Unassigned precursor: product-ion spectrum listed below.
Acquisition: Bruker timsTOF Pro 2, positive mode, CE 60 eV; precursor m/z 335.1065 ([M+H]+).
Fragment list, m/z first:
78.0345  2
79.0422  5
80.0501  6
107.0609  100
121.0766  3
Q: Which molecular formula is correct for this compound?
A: C16H18N2O4S
Q: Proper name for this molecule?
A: N-ethyl-N-(pyridin-3-yl)-3,4-dihydro-2H-1,5-benzodioxepine-7-sulfonamide
Q: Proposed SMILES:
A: CCN(c1cccnc1)S(=O)(=O)c1ccc2c(c1)OCCCO2
